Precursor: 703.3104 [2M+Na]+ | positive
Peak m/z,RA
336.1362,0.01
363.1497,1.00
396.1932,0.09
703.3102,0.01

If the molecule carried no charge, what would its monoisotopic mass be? 340.1598. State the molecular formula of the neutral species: C17H22F2N2O3. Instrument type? Bruker timsTOF Pro 2. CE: 20 eV. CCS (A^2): 254.6.
